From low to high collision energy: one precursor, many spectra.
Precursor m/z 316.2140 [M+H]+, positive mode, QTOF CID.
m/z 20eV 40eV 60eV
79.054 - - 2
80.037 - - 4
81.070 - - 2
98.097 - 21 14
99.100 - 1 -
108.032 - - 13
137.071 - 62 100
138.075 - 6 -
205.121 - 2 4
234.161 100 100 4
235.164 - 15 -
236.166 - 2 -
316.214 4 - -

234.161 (C13H20N3O+) dominates at low energy and 137.071 (C7H9N2O+) at high energy.
What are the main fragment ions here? 234.161 C13H20N3O+; 137.071 C7H9N2O+; 98.097 C6H12N+
Which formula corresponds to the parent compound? C17H25N5O
Any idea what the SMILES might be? CCCc1cc(C(=O)N2CCCCC2Cn2cc(C)cn2)[nH]n1
